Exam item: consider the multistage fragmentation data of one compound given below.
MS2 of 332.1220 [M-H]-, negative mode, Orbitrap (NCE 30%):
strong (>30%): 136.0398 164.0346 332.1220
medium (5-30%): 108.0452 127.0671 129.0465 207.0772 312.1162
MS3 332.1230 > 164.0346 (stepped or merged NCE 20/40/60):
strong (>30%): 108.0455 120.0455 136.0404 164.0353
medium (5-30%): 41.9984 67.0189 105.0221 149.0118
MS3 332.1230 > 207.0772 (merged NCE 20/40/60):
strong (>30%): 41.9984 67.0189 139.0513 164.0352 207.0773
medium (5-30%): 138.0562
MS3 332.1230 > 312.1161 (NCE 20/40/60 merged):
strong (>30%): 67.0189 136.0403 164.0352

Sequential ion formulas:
C14H17F3N3O3- -(C6H11F3N2)-> C8H6NO3-
C14H17F3N3O3- -(C4H6F3N)-> C10H11N2O3-
C14H17F3N3O3- -(FH)-> C14H16F2N3O3-
1. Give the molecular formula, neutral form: C14H18F3N3O3
2. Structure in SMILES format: CC(NC(=O)c1ccoc1)C(=O)N1CCN(CC(F)(F)F)CC1
